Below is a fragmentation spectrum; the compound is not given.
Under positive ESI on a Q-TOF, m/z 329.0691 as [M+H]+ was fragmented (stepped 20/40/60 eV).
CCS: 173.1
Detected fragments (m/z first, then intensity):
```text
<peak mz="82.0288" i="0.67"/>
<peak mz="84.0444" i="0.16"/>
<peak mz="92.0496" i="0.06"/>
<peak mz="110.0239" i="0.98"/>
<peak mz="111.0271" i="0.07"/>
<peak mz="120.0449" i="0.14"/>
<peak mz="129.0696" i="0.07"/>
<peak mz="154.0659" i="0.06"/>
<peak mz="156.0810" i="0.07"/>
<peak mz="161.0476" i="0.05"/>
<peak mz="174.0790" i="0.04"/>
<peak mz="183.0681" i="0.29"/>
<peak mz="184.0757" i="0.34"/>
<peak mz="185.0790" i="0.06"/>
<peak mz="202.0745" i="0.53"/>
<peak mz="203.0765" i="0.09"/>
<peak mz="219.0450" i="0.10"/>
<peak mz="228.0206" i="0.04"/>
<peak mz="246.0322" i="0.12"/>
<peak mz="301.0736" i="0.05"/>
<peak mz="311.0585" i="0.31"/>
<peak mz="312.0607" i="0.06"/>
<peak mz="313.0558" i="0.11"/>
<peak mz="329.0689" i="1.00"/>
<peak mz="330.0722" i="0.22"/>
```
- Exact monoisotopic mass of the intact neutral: 328.0615
- Write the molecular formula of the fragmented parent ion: C17H14ClN2O3+
- Which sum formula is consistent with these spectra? C17H13ClN2O3
- Calc. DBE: 12
- What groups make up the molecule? amide, benzene ring, aryl chloride
- Tentative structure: Cc1cc(C(=O)Nc2ccccc2Oc2ccccc2Cl)on1
